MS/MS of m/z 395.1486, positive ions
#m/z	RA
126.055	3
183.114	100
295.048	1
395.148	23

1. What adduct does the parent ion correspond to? [M+H]+
2. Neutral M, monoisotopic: 394.1408
3. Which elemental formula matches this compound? C18H23ClN4O4
4. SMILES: COc1cc(-c2noc(CCC(=O)N3CCNC(C)C3)n2)cc(Cl)c1OC
5. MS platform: Bruker timsTOF Pro 2
6. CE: 20 eV
7. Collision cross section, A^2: 187.0
